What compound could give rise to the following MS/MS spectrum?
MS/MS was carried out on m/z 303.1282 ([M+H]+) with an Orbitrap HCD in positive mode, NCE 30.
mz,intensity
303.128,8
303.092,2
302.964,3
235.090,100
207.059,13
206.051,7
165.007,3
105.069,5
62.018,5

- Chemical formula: C15H18N4OS
- Which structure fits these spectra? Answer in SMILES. CCOc1cccc2sc(NCCCn3ccnc3)nc12
